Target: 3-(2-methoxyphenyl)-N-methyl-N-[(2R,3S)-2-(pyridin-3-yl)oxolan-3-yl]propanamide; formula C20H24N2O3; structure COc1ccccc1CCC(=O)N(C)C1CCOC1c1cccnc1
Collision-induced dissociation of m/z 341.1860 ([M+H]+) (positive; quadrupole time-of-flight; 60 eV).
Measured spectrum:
       m/e  Intensity assignment
--------------------------------
   77.0392        176      C6H5+
   79.0423        223     C5H5N+
   80.0500        356     C5H6N+
   91.0549        938      C7H7+
   93.0705        143      C7H9+
  103.0547        294      C8H7+
  105.0703         90      C8H9+
  118.0656        125     C8H8N+
  120.0813        139    C8H10N+
  121.0652        445     C8H9O+
  130.0657        387     C9H8N+
  131.0497        536     C9H7O+
  133.0527        131    C8H7NO+
  148.0762        999   C9H10NO+
